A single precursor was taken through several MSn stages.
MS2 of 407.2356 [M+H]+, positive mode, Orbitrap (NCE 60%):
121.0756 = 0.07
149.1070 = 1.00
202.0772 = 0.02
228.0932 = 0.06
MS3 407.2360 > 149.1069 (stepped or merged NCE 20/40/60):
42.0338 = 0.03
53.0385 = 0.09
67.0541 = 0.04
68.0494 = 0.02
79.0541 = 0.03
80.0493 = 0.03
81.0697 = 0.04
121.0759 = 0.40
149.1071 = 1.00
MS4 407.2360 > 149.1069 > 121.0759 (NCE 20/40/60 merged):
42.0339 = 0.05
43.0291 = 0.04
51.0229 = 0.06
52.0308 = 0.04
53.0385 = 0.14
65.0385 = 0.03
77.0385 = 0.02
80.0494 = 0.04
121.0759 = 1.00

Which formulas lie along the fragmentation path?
C23H28FN6+ -(C14H15FN4)-> C9H13N2+ -(C2H4)-> C7H9N2+
Q: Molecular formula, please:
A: C23H27FN6
Q: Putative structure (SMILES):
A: C1CCc2c(nn(C)c2CN(C)C2CN(c3ccc(-c4ccc(F)cc4)nn3)C2)C1
